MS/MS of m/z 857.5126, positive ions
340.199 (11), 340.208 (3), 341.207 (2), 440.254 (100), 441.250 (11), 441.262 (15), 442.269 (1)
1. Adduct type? [2M+Na]+
2. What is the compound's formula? C23H35N3O4
3. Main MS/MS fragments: 340.199 C18H27N3NaO2+
4. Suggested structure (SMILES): CN(Cc1ccccc1N1CCOCC1)C(=O)C1CCCN(C(=O)OC(C)(C)C)C1
5. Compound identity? tert-butyl 3-[methyl({[2-(morpholin-4-yl)phenyl]methyl})carbamoyl]piperidine-1-carboxylate
6. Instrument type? Bruker timsTOF Pro 2
7. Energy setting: 40 eV
8. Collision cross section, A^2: 289.5
